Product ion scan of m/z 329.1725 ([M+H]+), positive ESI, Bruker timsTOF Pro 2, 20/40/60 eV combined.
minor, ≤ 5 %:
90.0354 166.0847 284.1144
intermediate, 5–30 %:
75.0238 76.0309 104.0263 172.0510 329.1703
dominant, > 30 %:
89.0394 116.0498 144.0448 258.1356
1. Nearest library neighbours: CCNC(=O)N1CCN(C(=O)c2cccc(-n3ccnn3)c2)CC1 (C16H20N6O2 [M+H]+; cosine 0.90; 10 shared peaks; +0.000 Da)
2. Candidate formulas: C16H20N6O2 (+1.4 ppm), C13H21FN6O3 (-2.1 ppm), C11H20F4N6O (+5.3 ppm), C13H26F2N2O3S (+6.1 ppm); 44 CHNOPSFCl formulas within 10 ppm
3. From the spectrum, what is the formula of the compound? C16H20N6O2
4. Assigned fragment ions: 258.1356 C13H16N5O+; 172.0510 C9H6N3O+; 144.0448 C9H6NO+; 116.0498 C8H6N+; 89.0394 C7H5+
5. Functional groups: amide; urea; benzene ring; piperazine
6. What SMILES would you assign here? CCNC(=O)N1CCN(C(=O)c2ccc(-n3ccnn3)cc2)CC1
